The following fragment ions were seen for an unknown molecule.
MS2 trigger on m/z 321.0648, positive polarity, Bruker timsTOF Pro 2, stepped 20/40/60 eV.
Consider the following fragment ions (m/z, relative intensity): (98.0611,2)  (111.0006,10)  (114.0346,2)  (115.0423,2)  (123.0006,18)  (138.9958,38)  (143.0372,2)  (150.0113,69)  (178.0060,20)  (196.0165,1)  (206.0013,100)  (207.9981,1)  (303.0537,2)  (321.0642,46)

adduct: [M+H]+
precursor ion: C15H14ClN2O4+
formula: C15H13ClN2O4
groups: carboxylic acid, amide, benzene ring, pyrrolidine, aryl chloride
smiles: Clc1ccccc1-c1ocnc1C(=O)N1CCC(C(=O)O)C1
